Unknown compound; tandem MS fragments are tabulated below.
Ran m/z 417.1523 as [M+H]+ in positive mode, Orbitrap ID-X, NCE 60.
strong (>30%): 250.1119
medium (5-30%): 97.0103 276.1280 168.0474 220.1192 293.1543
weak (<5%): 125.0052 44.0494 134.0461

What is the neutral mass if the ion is [M+H]+? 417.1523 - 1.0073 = 416.1450 Da.
92 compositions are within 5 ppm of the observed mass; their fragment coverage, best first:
C19H24N6OS2 -0.7 ppm, 100%
C16H22F2N6O3S +1.9 ppm, 100%
C20H30Cl2N2OS -1.4 ppm, 93%
Tied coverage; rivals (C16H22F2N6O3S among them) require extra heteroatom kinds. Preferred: C19H24N6OS2, -0.7 ppm, RDBE 11.
Top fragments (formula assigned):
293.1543 C13H21N6S+, loss of C6H4OS
276.1280 C13H18N5S+, loss of C6H7NOS
250.1119 C11H16N5S+, loss of C8H9NOS
168.0474 C8H10NOS+, loss of C11H15N5S
97.0103 C5H5S+, loss of C14H20N6OS
Assign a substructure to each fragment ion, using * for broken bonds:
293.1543 *NCCn1ncc2c(N3CCCCC3)nc(SC)nc21
276.1280 *CCn1ncc2c(N3CCCCC3)nc(SC)nc21
250.1119 *n1ncc2c(N3CCCCC3)nc(SC)nc21
168.0474 *CCNC(=O)Cc1cccs1
What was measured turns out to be CSc1nc(N2CCCCC2)c2cnn(CCNC(=O)Cc3cccs3)c2n1, i.e. C19H24N6OS2.
